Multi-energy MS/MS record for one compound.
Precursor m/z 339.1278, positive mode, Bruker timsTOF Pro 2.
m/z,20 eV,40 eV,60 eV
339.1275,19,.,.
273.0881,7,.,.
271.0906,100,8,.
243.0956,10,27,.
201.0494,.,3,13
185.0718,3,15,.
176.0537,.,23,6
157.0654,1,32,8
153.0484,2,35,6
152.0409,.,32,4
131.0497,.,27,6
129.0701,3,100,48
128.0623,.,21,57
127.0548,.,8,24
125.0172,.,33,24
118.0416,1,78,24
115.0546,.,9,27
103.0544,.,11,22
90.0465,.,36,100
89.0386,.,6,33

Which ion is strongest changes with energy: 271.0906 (C15H15N2OS+) at the low end, 90.0465 (C7H6+) at the high end.
Adduct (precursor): [M+H]+
From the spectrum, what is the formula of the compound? C18H18N4OS
Resolved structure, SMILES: c1cc(C(=O)N(c2nc(C)cs2)C2CC2)ccc1Cn1ccnc1
